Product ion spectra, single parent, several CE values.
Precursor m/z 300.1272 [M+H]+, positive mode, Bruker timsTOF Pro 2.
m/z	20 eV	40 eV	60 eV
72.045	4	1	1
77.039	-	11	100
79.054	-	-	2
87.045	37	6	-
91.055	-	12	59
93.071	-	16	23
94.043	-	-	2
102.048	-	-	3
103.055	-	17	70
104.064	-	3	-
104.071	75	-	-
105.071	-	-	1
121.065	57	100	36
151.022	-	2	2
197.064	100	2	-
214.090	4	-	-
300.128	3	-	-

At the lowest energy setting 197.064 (C10H13O2S+) is the base peak; at the highest, 77.039 (C6H5+) is.
Q: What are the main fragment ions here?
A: 197.064 C10H13O2S+; 104.071 C4H10NO2+; 103.055 C8H7+; 91.055 C7H7+; 87.045 C4H7O2+; 77.039 C6H5+
Q: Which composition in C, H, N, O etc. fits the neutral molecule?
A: C14H21NO4S
Q: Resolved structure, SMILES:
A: CCS(=O)(=O)c1ccc(C(C)NC(=O)CCOC)cc1
